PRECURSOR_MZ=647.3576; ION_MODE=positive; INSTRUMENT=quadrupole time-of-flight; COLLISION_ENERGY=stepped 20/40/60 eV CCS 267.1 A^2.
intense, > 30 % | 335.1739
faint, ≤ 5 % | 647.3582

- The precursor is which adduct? [2M+Na]+
- MolecularFormula: C19H24N2O2
- Write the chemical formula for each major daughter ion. 335.1739 C19H24N2NaO2+
